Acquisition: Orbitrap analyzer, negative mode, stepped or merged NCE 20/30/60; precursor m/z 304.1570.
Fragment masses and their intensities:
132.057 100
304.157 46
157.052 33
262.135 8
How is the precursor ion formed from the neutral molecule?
[M-H]-
Calc. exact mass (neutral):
305.1640
Best-matching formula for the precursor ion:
C18H18N5-
Anyone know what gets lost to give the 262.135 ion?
CH2N2
Give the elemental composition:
C18H19N5
Output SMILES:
n12c(nc3ccccc31)NC(N)=NC2c1ccc(C(C)C)cc1
